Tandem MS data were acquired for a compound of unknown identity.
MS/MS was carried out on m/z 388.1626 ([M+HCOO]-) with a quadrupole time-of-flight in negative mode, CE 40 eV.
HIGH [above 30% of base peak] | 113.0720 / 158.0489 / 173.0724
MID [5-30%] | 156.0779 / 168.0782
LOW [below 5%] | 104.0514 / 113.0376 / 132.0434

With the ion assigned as [M+HCOO]-, the free molecule has mass 388.1626 - 44.9982 = 343.1644.
Formula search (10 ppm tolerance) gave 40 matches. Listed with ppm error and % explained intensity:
C17H21N5O3 -0.1 ppm, 100%
C15H18FN9 -7.4 ppm, 100%
C17H21F4N3 -8.1 ppm, 100%
No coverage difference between C17H21N5O3 and C15H18FN9 was observed; formula = C17H21N5O3 (-0.1 ppm, RDBE 10).
Can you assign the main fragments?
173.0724 C10H9N2O-, loss of C8H13N3O4
168.0782 C7H10N3O2-, loss of C11H12N2O3
156.0779 C6H10N3O2-, loss of C12H12N2O3
113.0720 C5H9N2O-, loss of C13H13N3O4
These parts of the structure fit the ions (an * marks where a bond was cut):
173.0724 *C(C)c1nc(-c2ccccc2)no1
168.0782 *CNC(=O)N1CCNC(=O)CC1
156.0779 *NC(=O)N1CCNC(=O)CC1
113.0720 *N1CCNC(=O)CC1
Formula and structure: C17H21N5O3; C1(=O)CCN(C(=O)NCC(C)c2nc(-c3ccccc3)no2)CCN1
Stereochemical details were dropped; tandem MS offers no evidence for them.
